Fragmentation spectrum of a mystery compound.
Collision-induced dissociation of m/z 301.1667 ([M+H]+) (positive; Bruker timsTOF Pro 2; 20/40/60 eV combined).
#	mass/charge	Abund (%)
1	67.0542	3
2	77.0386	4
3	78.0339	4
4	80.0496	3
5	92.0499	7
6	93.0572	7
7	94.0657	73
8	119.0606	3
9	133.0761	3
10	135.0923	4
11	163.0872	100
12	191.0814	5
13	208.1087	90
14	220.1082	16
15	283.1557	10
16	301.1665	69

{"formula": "C16H20N4O2", "smiles": "O=C(NCCc1ccc[nH]1)c1cc(N2CCOCC2)ccn1"}
